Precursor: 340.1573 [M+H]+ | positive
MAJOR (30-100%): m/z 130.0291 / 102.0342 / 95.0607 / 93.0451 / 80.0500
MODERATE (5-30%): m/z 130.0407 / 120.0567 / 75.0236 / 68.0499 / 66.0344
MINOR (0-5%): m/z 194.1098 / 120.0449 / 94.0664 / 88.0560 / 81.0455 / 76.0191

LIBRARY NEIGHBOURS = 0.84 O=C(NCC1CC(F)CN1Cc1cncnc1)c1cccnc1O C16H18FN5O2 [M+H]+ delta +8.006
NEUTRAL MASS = 339.1495
FORMULA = C18H18FN5O
RDBE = 12
GROUPS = amide; tertiary amine; nitrile; benzene ring; pyrrolidine; pyrimidine
SMILES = N#Cc1cccc(C(=O)NCC2CC(F)CN2Cc2cncnc2)c1
INSTRUMENT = Bruker timsTOF Pro 2
COLLISION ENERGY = 60 eV
CCS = 184.4
